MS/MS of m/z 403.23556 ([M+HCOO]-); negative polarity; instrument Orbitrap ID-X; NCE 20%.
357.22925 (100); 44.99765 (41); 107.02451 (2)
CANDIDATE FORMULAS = C20H30N4O2 (+1.3 ppm), C17H31FN4O3 (-1.8 ppm), C15H31ClN8 (+3.7 ppm), C19H35ClN2O2 (-3.8 ppm); 14 CHNOPSFCl formulas within 5 ppm
FORMULA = C20H30N4O2
PRECURSOR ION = C21H31N4O4-
FRAGMENTS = 357.22925 C20H29N4O2-
RDBE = 8
SMILES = C1CCN(C(=O)Cc2ccn[nH]2)CCC1N(C)C(=O)C1CC2(CCC2)C1
